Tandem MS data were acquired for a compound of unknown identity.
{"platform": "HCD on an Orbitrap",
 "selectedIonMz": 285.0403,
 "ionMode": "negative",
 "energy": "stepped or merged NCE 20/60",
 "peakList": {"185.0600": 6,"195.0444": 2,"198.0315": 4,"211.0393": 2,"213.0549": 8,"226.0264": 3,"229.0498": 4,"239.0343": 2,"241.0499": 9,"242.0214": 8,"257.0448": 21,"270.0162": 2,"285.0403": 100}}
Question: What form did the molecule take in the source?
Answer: [M-H]-
Question: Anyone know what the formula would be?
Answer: C15H10O6
Question: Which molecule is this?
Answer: 3-hydroxymorindone
Question: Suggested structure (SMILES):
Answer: Cc1c(O)cc2c(c1O)C(=O)c1ccc(O)c(O)c1C2=O
Question: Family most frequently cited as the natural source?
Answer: Rubiaceae
